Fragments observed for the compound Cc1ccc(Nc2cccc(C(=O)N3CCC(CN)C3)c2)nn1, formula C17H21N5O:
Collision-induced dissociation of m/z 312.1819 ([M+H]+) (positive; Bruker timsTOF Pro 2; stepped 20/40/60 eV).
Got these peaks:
ms2 = [(312.1838, 100, "C17H22N5O+"), (184.0881, 80, "C11H10N3+"), (212.0829, 65, "C12H10N3O+"), (156.0692, 20, "C10H8N2+"), (143.0617, 13, "C9H7N2+"), (183.0802, 7), (169.0645, 6, "C12H9O+"), (155.0620, 5, "C10H7N2+"), (116.0504, 5, "C8H6N+"), (142.0532, 4, "C9H6N2+"), (92.0502, 3, "C6H6N+"), (168.0592, 2, "C12H8O+"), (130.0660, 2, "C9H8N+")]
